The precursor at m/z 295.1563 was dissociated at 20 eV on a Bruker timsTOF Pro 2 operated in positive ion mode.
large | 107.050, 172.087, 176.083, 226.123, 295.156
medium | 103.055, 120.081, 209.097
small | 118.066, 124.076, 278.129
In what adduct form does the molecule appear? [M+H]+
What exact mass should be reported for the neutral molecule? 294.1481
Note: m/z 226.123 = C15H16NO+
Formula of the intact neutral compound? C17H18N4O
Best-matching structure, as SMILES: n1cncn1CC(NCc1cccc(O)c1)c1ccccc1
Known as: 3-({[1-phenyl-2-(1H-1,2,4-triazol-1-yl)ethyl]amino}methyl)phenol
